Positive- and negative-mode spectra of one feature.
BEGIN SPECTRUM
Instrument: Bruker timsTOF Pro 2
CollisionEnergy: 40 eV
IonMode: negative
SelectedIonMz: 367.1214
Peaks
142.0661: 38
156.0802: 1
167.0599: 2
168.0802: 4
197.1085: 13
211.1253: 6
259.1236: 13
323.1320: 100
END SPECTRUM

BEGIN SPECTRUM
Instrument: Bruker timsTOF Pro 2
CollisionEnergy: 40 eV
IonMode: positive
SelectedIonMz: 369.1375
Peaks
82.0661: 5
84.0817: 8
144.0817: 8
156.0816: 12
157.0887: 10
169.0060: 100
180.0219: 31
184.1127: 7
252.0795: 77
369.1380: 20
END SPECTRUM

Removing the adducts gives 368.1287 from 367.1214 as [M-H]-, 368.1302 from 369.1375 as [M+H]+.
- Anyone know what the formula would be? C21H21ClN2O2
- Which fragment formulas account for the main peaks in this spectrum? from the [M-H]- precursor, 323.1320 C20H20ClN2-, 259.1236 C18H15N2-, 197.1085 C13H13N2-, 142.0661 C10H8N-
- What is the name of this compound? 3-chloro-2-{[4-(1H-indol-3-yl)piperidin-1-yl]methyl}benzoic acid
- Annotation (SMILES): [nH]1cc(C2CCN(Cc3c(Cl)cccc3C(=O)O)CC2)c2ccccc12
